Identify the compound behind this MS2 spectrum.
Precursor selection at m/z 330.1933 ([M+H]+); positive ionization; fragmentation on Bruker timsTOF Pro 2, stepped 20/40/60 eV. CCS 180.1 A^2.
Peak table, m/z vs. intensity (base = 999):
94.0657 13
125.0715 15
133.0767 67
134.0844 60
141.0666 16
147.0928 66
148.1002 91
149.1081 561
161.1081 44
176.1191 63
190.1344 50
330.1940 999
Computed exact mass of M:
329.1852
Fragment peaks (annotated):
190.1344 C11H16N3+, 176.1191 C10H14N3+, 161.1081 C10H13N2+, 149.1081 C9H13N2+, 148.1002 C9H12N2+, 147.0928 C9H11N2+, 134.0844 C8H10N2+, 133.0767 C8H9N2+
Q: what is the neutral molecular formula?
C17H23N5O2
How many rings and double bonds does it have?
9
Please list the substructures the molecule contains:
tertiary amine; imidazole; pyrimidine
Structure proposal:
c12nc(C3CC3)n(C)c1CCN(Cc1cc(=O)n(C)c(=O)n1C)C2
